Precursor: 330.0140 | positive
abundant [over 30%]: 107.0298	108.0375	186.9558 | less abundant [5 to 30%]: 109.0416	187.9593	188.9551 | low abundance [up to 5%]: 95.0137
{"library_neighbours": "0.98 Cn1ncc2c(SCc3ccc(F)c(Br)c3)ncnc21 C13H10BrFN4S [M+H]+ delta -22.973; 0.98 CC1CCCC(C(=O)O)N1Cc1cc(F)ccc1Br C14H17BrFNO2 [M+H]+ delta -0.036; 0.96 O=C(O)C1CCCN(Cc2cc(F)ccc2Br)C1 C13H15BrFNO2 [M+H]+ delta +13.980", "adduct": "[M+H]+", "formula": "C13H13BrFNO3", "fragments": "186.9558 C7H5BrF+; 108.0375 C7H5F+; 107.0298 C7H4F+", "groups": "carboxylic acid, amide, benzene ring, aryl fluoride, aryl bromide", "smiles": "CN(Cc1cc(Br)ccc1F)C(=O)C1(C(=O)O)CC1", "name": "1-{[(5-bromo-2-fluorophenyl)methyl](methyl)carbamoyl}cyclopropane-1-carboxylic acid", "instrument": "Bruker timsTOF Pro 2", "collision_energy": "60 eV", "ccs": "165.1"}
